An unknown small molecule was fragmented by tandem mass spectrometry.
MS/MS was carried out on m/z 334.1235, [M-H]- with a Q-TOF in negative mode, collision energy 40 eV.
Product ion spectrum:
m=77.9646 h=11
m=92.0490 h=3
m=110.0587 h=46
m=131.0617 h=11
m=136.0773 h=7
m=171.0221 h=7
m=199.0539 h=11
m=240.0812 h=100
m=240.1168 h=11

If [M-H]- is correct, the neutral compound is 334.1235 + 1.0073 = 335.1308 Da.
With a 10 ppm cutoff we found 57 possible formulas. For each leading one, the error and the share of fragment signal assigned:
C16H21N3O3S +1.2 ppm, 100%
C13H22FN3O4S -2.2 ppm, 100%
C10H22N7O2PS +4.3 ppm, 100%
Rather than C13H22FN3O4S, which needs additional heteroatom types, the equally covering C16H21N3O3S is selected (+1.2 ppm, RDBE 8).
Here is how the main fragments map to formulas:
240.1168 C11H18N3OS-, loss of C5H2O2
240.0812 C10H14N3O2S-, loss of C6H6O
199.0539 C8H11N2O2S-, loss of C8H9NO
171.0221 C6H7N2O2S-, loss of C10H13NO
136.0773 C8H10NO-, loss of C8H10N2O2S
131.0617 C8H7N2-, loss of C8H13NO3S
77.9646 NO2S-, loss of C16H20N2O
Interpreted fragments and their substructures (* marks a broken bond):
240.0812 *N1CCN(c2ccccc2S(N)(=O)=O)CC1
171.0221 *N(*)c1ccccc1S(N)(=O)=O
77.9646 *S(N)(=O)=O
Result: 2-[4-(hex-5-ynoyl)piperazin-1-yl]benzene-1-sulfonamide | C16H21N3O3S | C#CCCCC(=O)N1CCN(c2ccccc2S(N)(=O)=O)CC1
